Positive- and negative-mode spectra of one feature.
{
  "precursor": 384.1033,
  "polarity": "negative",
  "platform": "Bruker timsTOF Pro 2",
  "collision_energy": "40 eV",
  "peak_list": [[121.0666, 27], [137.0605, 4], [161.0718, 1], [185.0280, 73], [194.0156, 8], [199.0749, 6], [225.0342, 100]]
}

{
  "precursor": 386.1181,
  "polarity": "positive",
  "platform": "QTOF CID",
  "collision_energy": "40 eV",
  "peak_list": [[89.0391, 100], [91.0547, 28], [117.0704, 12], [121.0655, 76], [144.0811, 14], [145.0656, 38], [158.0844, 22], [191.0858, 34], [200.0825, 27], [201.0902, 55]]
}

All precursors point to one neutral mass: 385.1106 from 384.1033 as [M-H]-; 385.1108 from 386.1181 as [M+H]+.
1. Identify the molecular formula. C19H19N3O4S
2. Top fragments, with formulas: from the [M-H]- precursor, 185.0280 C8H9O3S-; 121.0666 C8H9O-
3. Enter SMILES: COCc1cccc(S(=O)(=O)Nc2nnc(-c3ccc4c(c3)CCC4)o2)c1
